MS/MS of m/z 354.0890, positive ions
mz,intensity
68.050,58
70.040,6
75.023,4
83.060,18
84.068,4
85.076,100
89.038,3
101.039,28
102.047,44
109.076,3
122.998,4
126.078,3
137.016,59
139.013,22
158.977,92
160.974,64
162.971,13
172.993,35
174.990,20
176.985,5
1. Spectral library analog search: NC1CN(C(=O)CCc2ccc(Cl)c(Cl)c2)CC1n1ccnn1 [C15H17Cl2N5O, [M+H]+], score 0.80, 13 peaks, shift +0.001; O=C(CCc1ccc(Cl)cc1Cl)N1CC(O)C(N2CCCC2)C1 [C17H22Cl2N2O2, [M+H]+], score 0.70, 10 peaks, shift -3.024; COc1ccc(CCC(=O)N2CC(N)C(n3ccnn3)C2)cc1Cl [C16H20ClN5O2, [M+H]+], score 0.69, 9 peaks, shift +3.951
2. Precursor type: [M+H]+
3. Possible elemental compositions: C11H17F5NO4P (+0.5 ppm), C18H12FN3O4 (+1.5 ppm), C15H17Cl2N5O (+2.0 ppm), C10H16FN5O6S (+3.4 ppm), C14H16F4NO3P (+3.8 ppm); 107 CHNOPSFCl formulas within 10 ppm
4. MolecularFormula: C15H17Cl2N5O
5. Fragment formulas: 172.993 C8H7Cl2+; 158.977 C7H5Cl2+; 137.016 C8H6Cl+; 102.047 C8H6+; 101.039 C8H5+; 85.076 C4H9N2+; 83.060 C4H7N2+; 68.050 C4H6N+
6. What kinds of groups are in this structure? amide; primary amine; benzene ring; pyrrolidine; aryl chloride
7. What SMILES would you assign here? NC1CN(C(=O)CCc2ccc(Cl)cc2Cl)CC1n1ccnn1
8. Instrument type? Bruker timsTOF Pro 2
9. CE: 60 eV
10. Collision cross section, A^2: 172.0
